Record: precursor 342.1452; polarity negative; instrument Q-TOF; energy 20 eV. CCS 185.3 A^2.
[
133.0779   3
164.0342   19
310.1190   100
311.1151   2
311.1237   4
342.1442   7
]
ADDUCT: [M-H]-
CANDIDATE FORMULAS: C15H25ClF3NO2 (-0.3 ppm), C18H21N3O4 (-2.1 ppm), C12H30N3O2PS2 (+2.2 ppm), C10H23ClFN7O3 (-3.0 ppm); 51 CHNOPSFCl formulas within 10 ppm
FORMULA: C18H21N3O4
PRECURSOR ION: C18H20N3O4-
GROUPS: amide; methoxy; benzene ring; pyrrolidine; imidazole
SMILES: COC1CC(c2nc(C)c(C)[nH]2)N(C(=O)c2ccc3c(c2)OCO3)C1
NAME: 2-[(2S,4R)-1-(1,3-dioxaindane-5-carbonyl)-4-methoxypyrrolidin-2-yl]-4,5-dimethyl-1H-imidazole
